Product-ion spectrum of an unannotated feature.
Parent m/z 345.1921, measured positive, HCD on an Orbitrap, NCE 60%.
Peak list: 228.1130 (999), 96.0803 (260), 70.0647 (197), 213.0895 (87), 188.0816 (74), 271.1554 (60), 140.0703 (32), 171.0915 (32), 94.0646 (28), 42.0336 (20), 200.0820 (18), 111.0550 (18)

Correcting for [M+H]+, the parent compound comes out at 345.1921 - 1.0073 = 344.1848 Da.
For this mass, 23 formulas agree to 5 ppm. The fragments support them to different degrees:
C18H24N4O3 0.0 ppm, 100%
C9H26FN8O3P -0.4 ppm, 91%
C12H25N8O2P +2.9 ppm, 93%
C11H21FN10O2 +4.4 ppm, 93%
Taking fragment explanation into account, C18H24N4O3 ranks highest (0.0 ppm; RDBE 9).
Interpreting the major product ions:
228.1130 C13H14N3O+, loss of C5H11NO2
213.0895 C12H11N3O+, loss of C6H14NO2
188.0816 C10H10N3O+, loss of C8H15NO2
96.0803 C6H10N+, loss of C12H15N3O3
70.0647 C4H8N+, loss of C14H17N3O3
Structural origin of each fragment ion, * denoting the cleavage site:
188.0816 *C(*)c1nn(C)c(=O)n1-c1ccccc1
96.0803 *CN1CCC(*)CC1
Conclusion: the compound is CCOC(=O)CN1CCC(c2nn(C)c(=O)n2-c2ccccc2)CC1, formula C18H24N4O3.
